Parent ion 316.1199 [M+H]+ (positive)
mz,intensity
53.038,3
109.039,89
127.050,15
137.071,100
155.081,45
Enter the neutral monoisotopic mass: 315.1132. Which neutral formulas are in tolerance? C15H22FNOS2 (-0.2 ppm), C12H18ClF4N3 (+0.3 ppm), C15H14FN5O2 (-1.7 ppm), C18H13N5O (+1.9 ppm), C8H19F2N7S2 (+4.7 ppm); 23 CHNOPSFCl formulas within 5 ppm. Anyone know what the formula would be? C15H14FN5O2. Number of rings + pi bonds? 11. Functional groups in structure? amide; benzene ring; pyrazole; aryl fluoride. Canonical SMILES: CCn1nc(C(=O)Nc2nnc(-c3ccc(F)cc3)o2)cc1C. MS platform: Orbitrap ID-X. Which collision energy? 60% (normalized).
